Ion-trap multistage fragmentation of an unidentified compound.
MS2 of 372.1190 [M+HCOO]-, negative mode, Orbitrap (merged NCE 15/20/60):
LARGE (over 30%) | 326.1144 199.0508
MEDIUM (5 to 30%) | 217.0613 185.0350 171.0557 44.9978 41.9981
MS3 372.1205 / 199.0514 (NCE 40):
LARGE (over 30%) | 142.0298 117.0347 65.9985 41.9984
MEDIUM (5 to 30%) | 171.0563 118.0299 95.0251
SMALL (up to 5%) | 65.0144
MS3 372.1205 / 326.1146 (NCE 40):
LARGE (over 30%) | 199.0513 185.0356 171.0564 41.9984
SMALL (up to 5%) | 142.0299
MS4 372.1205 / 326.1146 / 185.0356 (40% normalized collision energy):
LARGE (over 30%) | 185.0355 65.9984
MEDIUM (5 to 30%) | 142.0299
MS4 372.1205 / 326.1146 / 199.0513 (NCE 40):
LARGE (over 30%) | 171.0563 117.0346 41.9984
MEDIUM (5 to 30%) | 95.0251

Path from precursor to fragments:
C18H18N3O6-, minus C7H11NO4 gives C11H7N2O2-
C18H18N3O6-, minus CH2O2 gives C17H16N3O4-, minus C7H11NO2 gives C10H5N2O2-
C18H18N3O6-, minus CH2O2 gives C17H16N3O4-, minus C6H9NO2 gives C11H7N2O2-
{"formula": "C17H17N3O4", "smiles": "c1cccc2oc3c(=O)n(CC(=O)NC4CCOCC4)cnc3c12"}
